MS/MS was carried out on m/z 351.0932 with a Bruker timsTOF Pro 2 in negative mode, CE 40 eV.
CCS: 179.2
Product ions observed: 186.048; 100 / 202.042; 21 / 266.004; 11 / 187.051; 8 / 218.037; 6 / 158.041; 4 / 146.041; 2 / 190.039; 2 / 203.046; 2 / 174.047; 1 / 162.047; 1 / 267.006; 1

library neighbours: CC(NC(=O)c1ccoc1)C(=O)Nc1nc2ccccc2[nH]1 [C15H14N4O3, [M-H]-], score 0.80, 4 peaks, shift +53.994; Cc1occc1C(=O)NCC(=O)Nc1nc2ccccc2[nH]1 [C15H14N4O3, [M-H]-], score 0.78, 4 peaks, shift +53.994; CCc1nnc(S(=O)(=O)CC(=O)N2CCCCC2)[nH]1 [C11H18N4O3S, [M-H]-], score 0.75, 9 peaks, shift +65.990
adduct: [M-H]-
formula: C15H17FN4O3S
fragments: 266.004 C10H5FN3O3S-
groups: amide; sulfone; benzene ring; piperidine; aryl fluoride
smiles: O=C(CS(=O)(=O)c1nnc(-c2ccccc2F)[nH]1)N1CCCCC1
